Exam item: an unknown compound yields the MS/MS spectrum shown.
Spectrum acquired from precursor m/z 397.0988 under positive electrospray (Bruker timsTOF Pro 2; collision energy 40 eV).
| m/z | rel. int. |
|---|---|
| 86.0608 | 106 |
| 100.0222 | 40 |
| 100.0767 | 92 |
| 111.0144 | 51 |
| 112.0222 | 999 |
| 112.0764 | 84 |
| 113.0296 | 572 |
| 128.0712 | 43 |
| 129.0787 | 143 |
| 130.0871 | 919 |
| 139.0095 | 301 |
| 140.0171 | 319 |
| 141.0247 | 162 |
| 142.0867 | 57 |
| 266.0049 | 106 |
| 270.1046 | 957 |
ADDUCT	[M+H]+
FORMULA	C18H21ClN2O4S
SMILES	Cc1nc(COc2ccc(Cl)cc2)sc1C(=O)N1CC(CO)OCC1C
